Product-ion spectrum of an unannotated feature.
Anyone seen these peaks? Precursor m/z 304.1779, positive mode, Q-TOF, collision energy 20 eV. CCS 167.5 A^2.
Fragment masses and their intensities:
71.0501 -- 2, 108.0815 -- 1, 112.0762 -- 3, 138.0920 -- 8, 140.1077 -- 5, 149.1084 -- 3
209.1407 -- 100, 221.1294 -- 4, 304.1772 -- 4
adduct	[M+H]+
formula	C15H21N5O2
groups	methoxy, tertiary amine, pyridine, pyrrolidine
smiles	COC1CC(COc2cccnc2)N(Cc2cnnn2C)C1
